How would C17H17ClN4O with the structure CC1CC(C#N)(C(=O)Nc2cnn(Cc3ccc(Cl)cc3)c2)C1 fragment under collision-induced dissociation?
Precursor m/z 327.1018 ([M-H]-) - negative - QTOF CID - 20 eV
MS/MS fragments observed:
327.1022 ... 60 C17H16ClN4O-; 232.0284 ... 100 C11H7ClN3O-; 205.0174 ... 13; 178.0063 ... 2; 107.0126 ... 24; 94.0668 ... 29 C6H8N-
